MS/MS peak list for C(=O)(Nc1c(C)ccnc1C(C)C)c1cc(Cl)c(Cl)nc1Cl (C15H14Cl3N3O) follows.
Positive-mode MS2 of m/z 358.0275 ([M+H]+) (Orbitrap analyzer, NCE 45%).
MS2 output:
below 5% | 119.073 / 124.075 / 135.091 / 137.083 / 149.107 / 150.115 / 207.912 / 308.035 / 340.016
5-30% | 122.084 / 152.107 / 280.040
above 30% of base peak | 134.096 / 358.027
